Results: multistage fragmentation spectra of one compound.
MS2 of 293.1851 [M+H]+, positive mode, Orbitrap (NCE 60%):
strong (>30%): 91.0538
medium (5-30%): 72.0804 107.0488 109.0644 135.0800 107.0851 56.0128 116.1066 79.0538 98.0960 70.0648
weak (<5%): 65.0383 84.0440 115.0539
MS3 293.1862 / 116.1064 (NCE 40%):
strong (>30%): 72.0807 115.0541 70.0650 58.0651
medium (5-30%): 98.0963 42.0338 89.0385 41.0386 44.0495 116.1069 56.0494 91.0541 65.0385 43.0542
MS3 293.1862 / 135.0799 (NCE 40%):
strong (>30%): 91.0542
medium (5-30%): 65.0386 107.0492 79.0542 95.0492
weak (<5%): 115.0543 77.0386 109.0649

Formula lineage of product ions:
C16H25N2O3+, minus C10H11NO2 gives C6H14NO+
C16H25N2O3+, minus C7H14N2O2 gives C9H11O+
{"formula": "C16H24N2O3", "smiles": "CCOc1ccccc1CNC(=O)N1CCCOC(C)C1"}
